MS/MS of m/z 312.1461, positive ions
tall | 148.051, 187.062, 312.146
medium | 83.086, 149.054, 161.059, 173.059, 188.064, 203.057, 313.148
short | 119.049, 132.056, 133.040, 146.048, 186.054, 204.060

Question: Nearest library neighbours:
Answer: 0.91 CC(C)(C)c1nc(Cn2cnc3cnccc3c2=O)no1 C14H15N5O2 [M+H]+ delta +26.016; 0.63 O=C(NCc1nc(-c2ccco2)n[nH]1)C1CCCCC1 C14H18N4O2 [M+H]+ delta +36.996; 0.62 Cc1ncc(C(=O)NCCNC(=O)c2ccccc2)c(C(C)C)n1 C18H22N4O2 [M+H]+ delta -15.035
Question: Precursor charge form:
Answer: [M+H]+
Question: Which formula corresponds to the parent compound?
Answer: C16H17N5O2
Question: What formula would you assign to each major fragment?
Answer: 148.051 C7H6N3O+, 132.056 C7H6N3+, 83.086 C6H11+
Question: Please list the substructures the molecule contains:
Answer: pyridine, pyrimidine
Question: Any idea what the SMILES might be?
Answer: C1(c2nc(Cn3cnc4cnccc4c3=O)no2)CCCCC1
Question: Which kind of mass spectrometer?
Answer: Bruker timsTOF Pro 2
Question: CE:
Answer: 40 eV
Question: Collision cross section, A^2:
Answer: 184.3
